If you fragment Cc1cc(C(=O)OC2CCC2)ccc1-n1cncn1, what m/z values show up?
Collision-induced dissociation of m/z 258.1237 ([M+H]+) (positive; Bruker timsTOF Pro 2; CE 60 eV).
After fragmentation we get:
[77.0396, 100] | [107.0499, 73] | [131.0618, 31] | [89.0395, 26] | [79.0553, 26] | [91.0553, 25] |
[204.0774, 22] | [118.0531, 20] | [135.0448, 15] | [106.0660, 14] | [116.0502, 14] | [133.0764, 13] |
[104.0500, 13] | [118.0653, 9] | [70.0409, 6] | [117.0575, 6] | [159.0793, 5] | [158.0719, 5] |
[117.0341, 4] | [103.0548, 4]
CCS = 170.9
